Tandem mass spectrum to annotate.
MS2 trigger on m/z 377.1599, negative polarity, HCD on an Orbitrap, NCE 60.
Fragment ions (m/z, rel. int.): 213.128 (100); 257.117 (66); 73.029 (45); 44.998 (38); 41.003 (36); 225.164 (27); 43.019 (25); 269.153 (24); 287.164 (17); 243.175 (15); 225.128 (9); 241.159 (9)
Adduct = [M+HCOO]-
Neutral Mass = 332.1624
Precursor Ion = C20H25O7-
Fragments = 257.117 C16H17O3-, 213.128 C15H17O-, 73.029 C3H5O2-, 44.998 CHO2-, 41.003 C2HO-
Formula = C19H24O5
Rdbe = 8
Class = Prenol lipids / Diterpenoids
Np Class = Terpenoids; Diterpenoids; Gibberellins
Groups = carboxylic acid, lactone, alcohol
Smiles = C=C1CC23CC1CCC2C12CCC(O)C(C)(C(=O)O1)C2C3C(=O)O
Name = Gibberellin A4
